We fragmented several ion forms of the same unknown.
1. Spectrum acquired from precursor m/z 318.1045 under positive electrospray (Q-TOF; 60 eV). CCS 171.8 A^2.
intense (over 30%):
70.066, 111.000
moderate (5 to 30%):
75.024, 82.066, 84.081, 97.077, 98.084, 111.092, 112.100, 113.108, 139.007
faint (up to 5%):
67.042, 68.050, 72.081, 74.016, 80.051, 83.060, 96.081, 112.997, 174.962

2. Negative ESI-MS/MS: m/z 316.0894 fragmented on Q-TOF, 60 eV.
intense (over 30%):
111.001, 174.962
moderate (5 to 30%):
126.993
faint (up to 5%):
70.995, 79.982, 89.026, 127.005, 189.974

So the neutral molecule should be 317.0972 from 318.1045 as [M+H]+, 317.0967 from 316.0894 as [M-H]-.
1. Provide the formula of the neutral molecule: C13H20ClN3O2S
2. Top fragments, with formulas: from the [M-H]- precursor, 189.974 C6H5ClNO2S-; 174.962 C6H4ClO2S-; 111.001 C6H4Cl-
3. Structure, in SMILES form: CN1CCN(C)C(CNS(=O)(=O)c2ccc(Cl)cc2)C1
4. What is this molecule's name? 4-chloro-N-[(1,4-dimethylpiperazin-2-yl)methyl]benzene-1-sulfonamide
